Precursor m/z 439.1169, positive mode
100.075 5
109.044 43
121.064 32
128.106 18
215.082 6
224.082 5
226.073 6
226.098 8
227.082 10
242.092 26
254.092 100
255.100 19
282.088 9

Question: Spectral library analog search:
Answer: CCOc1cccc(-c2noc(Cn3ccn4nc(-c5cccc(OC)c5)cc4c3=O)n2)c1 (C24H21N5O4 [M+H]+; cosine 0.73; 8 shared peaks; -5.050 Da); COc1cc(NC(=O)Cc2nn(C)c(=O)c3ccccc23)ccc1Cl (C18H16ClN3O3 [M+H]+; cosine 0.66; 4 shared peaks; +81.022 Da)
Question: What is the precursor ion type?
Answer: [M+H]+
Question: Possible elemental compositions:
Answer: C22H19ClN4O4 (+0.3 ppm), C14H19N10O3PS (-0.8 ppm), C23H14N6O4 (+4.5 ppm); 147 CHNOPSFCl formulas within 5 ppm
Question: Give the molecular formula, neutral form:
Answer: C22H19ClN4O4
Question: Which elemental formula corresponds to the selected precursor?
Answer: C22H20ClN4O4+
Question: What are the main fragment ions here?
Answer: 282.088 C15H12N3O3+, 254.092 C14H12N3O2+, 242.092 C13H12N3O2+
Question: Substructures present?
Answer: amide; methoxy; benzene ring; pyrazole; aryl chloride
Question: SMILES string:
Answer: COc1ccc(-c2cc3c(=O)n(CC(=O)Nc4cc(Cl)ccc4OC)ccn3n2)cc1
Question: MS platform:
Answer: Orbitrap ID-X
Question: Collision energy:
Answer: NCE 45%
